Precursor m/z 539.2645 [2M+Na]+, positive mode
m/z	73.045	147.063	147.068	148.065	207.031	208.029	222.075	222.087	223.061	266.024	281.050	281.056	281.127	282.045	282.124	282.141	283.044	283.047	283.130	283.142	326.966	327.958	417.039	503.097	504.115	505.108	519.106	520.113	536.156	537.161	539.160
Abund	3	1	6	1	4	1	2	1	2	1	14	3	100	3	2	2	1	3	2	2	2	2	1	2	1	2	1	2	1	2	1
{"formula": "C15H18N2O2", "fragments": "281.127 C15H18N2NaO2+", "groups": "amide, tertiary amine, benzene ring, pyrrolidine, furan", "smiles": "CC1CN(Cc2cc3ccccc3o2)CC1C(N)=O", "instrument": "Bruker timsTOF Pro 2", "collision_energy": "20/40/60 eV combined", "ccs": "216.1"}
